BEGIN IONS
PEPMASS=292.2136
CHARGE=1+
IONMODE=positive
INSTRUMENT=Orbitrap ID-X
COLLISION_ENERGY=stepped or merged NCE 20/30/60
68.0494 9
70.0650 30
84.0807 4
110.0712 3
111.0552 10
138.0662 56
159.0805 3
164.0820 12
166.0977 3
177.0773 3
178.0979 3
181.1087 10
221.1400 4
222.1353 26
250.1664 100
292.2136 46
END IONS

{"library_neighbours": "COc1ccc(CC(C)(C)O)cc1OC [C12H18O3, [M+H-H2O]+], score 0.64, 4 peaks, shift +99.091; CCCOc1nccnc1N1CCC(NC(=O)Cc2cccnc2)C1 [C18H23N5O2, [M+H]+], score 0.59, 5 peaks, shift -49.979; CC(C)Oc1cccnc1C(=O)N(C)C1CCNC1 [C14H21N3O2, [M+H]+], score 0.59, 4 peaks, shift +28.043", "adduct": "[M+H]+", "formula": "C15H25N5O", "diagnostic_ions": "70.0650 = pyrrolinium (proline/pyrrolidine immonium)", "groups": "secondary amine; tertiary amine; piperazine; pyrrolidine; pyrimidine", "smiles": "CC(C)Oc1cc(N2CCN(C3CCNC3)CC2)ncn1"}
